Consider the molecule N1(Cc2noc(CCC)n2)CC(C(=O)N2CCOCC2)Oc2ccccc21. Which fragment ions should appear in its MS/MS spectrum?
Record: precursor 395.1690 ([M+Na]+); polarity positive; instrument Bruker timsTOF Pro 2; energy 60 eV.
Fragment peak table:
mz,intensity
70.0651,47
77.0383,104
86.0594,97
88.0757,72
91.0542,160
93.0337,68
100.0762,405
107.0491,249
118.0661,63
119.0495,73
120.0447,950
120.0804,155
122.0615,75
146.0601,297
148.0762,999
174.0560,497
CCS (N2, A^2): 193.6
